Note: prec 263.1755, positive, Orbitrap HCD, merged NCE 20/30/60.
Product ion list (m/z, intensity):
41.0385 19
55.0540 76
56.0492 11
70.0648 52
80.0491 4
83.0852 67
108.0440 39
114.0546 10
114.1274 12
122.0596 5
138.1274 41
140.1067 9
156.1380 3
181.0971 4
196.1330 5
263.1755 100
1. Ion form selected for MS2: [M+H]+
2. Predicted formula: C15H22N2O2
3. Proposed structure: CN(CC1CCCC1)C(=O)Cc1cc(C2CC2)no1
